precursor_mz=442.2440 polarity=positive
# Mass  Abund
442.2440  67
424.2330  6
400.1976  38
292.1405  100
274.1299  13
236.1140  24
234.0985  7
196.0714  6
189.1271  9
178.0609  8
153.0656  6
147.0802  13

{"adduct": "[M+H]+", "neutral_mass": "441.2376", "formula": "C23H31N5O4", "smiles": "Cc1ccc(C(C)C)c(OCC(O)Cn2c(N3CCCC3)nc3c2c(=O)[nH]c(=O)n3C)c1", "instrument": "Orbitrap ID-X", "collision_energy": "NCE 30%"}
